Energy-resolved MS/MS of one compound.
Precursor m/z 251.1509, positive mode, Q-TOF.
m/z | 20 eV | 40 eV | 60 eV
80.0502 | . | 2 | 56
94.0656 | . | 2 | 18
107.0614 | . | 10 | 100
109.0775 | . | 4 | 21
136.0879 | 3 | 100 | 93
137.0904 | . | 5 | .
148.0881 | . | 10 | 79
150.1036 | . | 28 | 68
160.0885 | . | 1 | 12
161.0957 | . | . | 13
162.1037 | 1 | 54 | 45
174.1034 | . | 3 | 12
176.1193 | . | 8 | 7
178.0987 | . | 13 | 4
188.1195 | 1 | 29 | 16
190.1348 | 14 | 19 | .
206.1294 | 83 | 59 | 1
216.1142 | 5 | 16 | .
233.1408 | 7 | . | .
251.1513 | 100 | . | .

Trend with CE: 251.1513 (C12H19N4O2+) dominant early, 107.0614 (C6H7N2+) dominant late.
- What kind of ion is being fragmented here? [M+H]+
- Propose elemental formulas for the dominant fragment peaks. 216.1142 C12H14N3O+; 206.1294 C11H16N3O+; 190.1348 C11H16N3+; 188.1195 C11H14N3+; 178.0987 C9H12N3O+; 174.1034 C10H12N3+; 162.1037 C9H12N3+; 160.0885 C9H10N3+
- Formula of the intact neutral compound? C12H18N4O2
- Predicted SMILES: Cc1cnc(N2CCCC(O)(C(N)=O)C2)nc1C
